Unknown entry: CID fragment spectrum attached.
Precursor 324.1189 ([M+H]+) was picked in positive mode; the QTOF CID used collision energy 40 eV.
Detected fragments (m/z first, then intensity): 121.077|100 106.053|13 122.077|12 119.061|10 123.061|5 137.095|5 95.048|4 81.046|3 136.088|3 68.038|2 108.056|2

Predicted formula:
C15H18FN3O2S
Translate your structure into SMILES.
Cc1cc(F)cc(C)c1S(=O)(=O)NC1CC(C)n2ccnc21
